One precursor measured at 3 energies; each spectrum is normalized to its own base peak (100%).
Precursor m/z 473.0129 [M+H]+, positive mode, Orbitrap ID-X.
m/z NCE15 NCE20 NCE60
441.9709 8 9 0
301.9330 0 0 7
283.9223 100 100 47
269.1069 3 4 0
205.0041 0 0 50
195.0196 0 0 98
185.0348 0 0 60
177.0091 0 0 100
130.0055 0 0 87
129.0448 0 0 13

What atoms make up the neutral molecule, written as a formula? C19H14BrClN6O2. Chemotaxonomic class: Benzene and substituted derivatives / Anilides. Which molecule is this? Cyantraniliprole. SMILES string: CNC(=O)c1cc(C#N)cc(C)c1NC(=O)c1cc(Br)nn1-c1ncccc1Cl.
